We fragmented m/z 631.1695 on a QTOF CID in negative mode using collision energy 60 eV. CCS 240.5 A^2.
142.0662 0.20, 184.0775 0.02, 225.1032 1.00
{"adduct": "[2M-H]-", "formula": "C16H16N2O3S", "fragments": "225.1032 C14H13N2O-; 142.0662 C10H8N-", "rdbe": "10", "smiles": "Cc1cc(C(=O)NC2(C(=O)O)CCSC2)c2ccccc2n1"}
